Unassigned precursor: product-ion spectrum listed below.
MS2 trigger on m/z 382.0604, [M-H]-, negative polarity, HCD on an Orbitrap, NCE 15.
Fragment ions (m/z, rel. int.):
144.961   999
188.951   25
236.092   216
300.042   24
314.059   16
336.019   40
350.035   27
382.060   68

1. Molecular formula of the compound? C18H19Cl2NO4
2. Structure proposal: CCOC(=O)C1=C(C)NC(C)=C(C(=O)OC)C1c1cccc(Cl)c1Cl
3. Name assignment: felodipine
